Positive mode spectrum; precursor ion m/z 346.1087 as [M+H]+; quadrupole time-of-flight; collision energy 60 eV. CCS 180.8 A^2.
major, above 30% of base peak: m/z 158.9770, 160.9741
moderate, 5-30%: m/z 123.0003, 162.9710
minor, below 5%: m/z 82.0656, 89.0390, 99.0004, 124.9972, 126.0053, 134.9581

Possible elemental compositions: C15H21Cl2N3O2 (+1.0 ppm), C11H13F2N7O4 (+5.0 ppm), C12H18F3NO7 (-6.1 ppm); 80 CHNOPSFCl formulas within 10 ppm
Composition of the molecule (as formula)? C15H21Cl2N3O2
Structure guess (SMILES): OCCNC(=O)NC1CCN(Cc2cc(Cl)cc(Cl)c2)CC1
